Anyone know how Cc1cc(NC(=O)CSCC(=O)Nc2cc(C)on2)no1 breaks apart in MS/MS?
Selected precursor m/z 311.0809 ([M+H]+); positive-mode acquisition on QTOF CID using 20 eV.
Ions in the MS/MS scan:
99.055, 77 = C4H7N2O+;
111.056, 14 = C5H7N2O+;
115.033, 7 = C4H7N2S+;
171.023, 73 = C6H7N2O2S+;
185.038, 100 = C7H9N2O2S+;
187.035, 5;
213.033, 54 = C8H9N2O3S+;
311.080, 6 = C12H15N4O4S+
CCS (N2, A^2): 165.9
